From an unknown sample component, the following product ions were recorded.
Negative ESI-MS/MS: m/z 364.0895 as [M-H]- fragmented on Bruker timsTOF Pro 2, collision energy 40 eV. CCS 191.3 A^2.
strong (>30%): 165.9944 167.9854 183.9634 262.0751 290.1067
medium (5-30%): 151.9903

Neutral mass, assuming [M-H]-: 364.0895 + 1.0073 = 365.0968 Da.
Tolerance 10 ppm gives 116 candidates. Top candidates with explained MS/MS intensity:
C10H19F4N5OS2 +0.2 ppm, 100%
C17H20ClN3O2S +0.8 ppm, 100%
C12H21Cl2N7S +3.2 ppm, 100%
C13H18F3N5S2 +3.3 ppm, 100%
The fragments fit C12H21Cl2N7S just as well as C17H20ClN3O2S, but the true formula is C17H20ClN3O2S (+0.8 ppm, RDBE 9).
How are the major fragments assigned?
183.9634 C7H3ClNOS-, loss of C10H16N2O
151.9903 C7H3ClNO-, loss of C10H16N2OS
Pieces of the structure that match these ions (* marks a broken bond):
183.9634 *Sc1nc2cc(Cl)ccc2o1
151.9903 *c1nc2cc(Cl)ccc2o1
Answer: C17H20ClN3O2S, c1cc2oc(SCC(=O)NC3CCN(C4CC4)CC3)nc2cc1Cl
